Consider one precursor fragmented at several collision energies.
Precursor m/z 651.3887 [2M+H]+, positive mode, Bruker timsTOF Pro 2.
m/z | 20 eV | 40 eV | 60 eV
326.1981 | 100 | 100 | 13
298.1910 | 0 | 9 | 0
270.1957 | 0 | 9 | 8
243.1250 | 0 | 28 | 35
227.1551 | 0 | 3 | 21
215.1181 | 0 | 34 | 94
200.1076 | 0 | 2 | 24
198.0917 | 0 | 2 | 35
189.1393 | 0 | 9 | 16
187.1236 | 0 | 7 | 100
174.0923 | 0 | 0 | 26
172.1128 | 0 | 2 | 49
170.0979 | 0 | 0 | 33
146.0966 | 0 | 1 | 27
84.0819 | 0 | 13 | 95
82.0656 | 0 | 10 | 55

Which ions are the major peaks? 326.1981 C18H24N5O+; 243.1250 C13H15N4O+; 84.0819 C5H10N+; 82.0656 C5H8N+
Which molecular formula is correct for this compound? C18H23N5O
Proposed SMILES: Cc1ccc2c(c1)N(C(=O)c1nnn(C3CCNCC3)c1C)CC2
